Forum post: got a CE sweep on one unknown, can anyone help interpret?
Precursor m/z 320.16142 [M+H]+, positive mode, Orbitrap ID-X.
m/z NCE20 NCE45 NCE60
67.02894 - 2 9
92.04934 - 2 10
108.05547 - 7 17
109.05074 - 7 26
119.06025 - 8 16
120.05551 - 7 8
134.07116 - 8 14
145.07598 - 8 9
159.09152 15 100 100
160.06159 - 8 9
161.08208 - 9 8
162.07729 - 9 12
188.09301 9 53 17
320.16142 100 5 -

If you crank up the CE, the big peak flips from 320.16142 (C17H18N7+) to 159.09152 (C10H11N2+).
Question: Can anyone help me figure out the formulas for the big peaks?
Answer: 188.09301 C9H10N5+, 162.07729 C7H8N5+, 159.09152 C10H11N2+, 119.06025 C7H7N2+
Question: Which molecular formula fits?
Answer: C17H17N7
Question: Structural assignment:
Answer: Cc1cc(N2CC(n3c(C)nc4ccccc43)C2)n2ncnc2n1
